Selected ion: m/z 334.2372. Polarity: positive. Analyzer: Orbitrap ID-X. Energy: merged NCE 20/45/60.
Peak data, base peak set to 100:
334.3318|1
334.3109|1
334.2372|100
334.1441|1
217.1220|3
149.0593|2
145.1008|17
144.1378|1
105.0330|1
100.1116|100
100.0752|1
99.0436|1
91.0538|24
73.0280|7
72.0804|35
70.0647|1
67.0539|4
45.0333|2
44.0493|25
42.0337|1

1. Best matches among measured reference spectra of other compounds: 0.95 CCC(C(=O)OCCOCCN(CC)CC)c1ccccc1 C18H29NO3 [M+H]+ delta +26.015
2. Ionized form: [M+H]+
3. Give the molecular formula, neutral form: C20H31NO3
4. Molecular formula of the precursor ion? C20H32NO3+
5. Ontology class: Benzenoids / Benzene and substituted derivatives
6. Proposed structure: CCN(CC)CCOCCOC(=O)C1(c2ccccc2)CCCC1
7. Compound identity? carbetapentane
